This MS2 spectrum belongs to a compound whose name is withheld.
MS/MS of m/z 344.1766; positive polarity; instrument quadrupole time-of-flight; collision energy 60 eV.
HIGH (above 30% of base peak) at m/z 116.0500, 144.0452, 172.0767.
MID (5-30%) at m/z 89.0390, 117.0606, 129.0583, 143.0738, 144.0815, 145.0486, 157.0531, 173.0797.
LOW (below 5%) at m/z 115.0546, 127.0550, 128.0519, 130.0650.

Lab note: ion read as [M+H]+, so M = 344.1766 - 1.0073 = 343.1693 Da.
At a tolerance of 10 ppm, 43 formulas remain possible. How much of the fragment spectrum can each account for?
C19H22FN3O2 -0.8 ppm, 91%
C20H26NO2P -2.3 ppm, 91%
C22H21N3O +2.5 ppm, 91%
C21H26ClNO -2.8 ppm, 91%
Equal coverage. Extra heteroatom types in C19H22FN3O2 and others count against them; C22H21N3O stands (+2.5 ppm, RDBE 14).
Consistent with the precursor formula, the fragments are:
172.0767 C11H10NO+, loss of C11H12N2
144.0452 C9H6NO+, loss of C13H16N2
129.0583 C9H7N+, loss of C13H15N2O
116.0500 C8H6N+, loss of C14H16N2O
89.0390 C7H5+, loss of C15H17N3O
Portions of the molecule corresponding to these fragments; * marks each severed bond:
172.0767 *C(=O)c1cn(CC)c2ccccc12
144.0452 *C(=O)c1cn(*)c2ccccc12
129.0583 *Cn1cc(*)c2ccccc21
116.0500 *Cc1ccc(C#N)cc1
Record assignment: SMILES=CCn1cc(C(=O)N(Cc2ccc(C#N)cc2)C2CC2)c2ccccc21; formula=C22H21N3O
